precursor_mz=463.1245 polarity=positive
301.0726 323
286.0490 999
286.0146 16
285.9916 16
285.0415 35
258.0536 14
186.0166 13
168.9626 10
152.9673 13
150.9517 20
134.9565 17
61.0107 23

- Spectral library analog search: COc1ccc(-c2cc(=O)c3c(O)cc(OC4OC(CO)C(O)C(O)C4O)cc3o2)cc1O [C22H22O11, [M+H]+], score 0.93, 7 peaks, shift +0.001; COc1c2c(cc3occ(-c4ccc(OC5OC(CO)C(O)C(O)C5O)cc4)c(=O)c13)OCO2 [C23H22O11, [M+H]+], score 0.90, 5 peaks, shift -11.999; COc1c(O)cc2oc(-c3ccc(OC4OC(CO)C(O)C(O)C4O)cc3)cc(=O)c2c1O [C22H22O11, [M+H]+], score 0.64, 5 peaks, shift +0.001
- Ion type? [M+H]+
- Formulas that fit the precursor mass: C15H25ClF6N2O3S (-1.4 ppm), C22H22O11 (+2.2 ppm), C16H29ClF5O3PS (-2.5 ppm), C16H23N4O10P (+4.4 ppm); 182 CHNOPSFCl formulas within 5 ppm
- Which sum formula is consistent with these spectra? C22H22O11
- Major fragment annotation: 301.0726 C16H13O6+, 286.0490 C15H10O6+, 285.0415 C15H9O6+
- What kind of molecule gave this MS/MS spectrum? Isoflavonoids
- Structure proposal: COc1c(OC2OC(CO)C(O)C(O)C2O)cc2occ(-c3ccc(O)cc3)c(=O)c2c1O
- Identified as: Tectoridin
- Which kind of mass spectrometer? Orbitrap ID-X
- Energy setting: 60% (normalized)
